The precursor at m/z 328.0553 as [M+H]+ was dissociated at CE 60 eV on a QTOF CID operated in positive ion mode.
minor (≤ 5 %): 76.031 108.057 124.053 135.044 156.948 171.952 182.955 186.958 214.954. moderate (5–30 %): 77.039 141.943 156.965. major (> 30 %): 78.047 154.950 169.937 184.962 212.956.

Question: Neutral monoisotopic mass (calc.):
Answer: 327.0470
Question: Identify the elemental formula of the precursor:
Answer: C14H19BrNO3+
Question: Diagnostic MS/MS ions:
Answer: 135.044 = methylenedioxybenzyl or methoxybenzoyl; 77.039 = phenyl
Question: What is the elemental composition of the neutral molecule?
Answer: C14H18BrNO3
Question: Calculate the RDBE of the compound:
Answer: 6
Question: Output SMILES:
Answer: CCC1(CNC(=O)c2cc(OC)ccc2Br)COC1
Question: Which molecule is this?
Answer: 2-bromo-N-[(3-ethyloxetan-3-yl)methyl]-5-methoxybenzamide
